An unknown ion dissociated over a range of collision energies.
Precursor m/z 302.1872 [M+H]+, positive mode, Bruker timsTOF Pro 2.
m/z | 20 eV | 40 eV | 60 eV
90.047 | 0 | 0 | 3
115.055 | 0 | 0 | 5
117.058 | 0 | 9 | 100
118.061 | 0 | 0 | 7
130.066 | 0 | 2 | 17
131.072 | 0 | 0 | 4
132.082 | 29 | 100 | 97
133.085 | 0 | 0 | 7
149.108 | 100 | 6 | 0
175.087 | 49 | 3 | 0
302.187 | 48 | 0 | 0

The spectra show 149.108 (C9H13N2+) as the strongest signal at low energy, with 117.058 (C8H7N+) taking its place at high energy.
fragments: 175.087 C10H11N2O+, 149.108 C9H13N2+, 132.082 C9H10N+, 130.066 C9H8N+, 117.058 C8H7N+
formula: C17H23N3O2
smiles: O=C(NC1CCCc2cccnc21)NC1CC12CCOCC2
